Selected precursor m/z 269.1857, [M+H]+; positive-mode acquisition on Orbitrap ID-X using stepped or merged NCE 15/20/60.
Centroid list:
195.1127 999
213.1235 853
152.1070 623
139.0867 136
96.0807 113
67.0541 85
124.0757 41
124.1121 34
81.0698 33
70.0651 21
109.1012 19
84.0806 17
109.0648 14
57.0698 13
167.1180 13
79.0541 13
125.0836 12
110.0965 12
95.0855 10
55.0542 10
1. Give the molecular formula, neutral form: C14H24N2O3
2. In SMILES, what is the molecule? CC(C)(C)OC(=O)N1CCC2(CCCNC2=O)CC1
